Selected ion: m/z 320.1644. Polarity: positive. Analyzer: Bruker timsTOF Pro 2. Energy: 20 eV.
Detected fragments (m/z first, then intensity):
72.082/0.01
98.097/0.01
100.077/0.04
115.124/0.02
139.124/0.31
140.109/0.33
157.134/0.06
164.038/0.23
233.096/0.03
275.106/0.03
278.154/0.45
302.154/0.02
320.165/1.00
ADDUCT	[M+H]+
FORMULA	C13H25N3O4S
SMILES	O=C(C(C)S(=O)(=O)N1CCN(C(C)=O)CC1(C)C)N(C)C
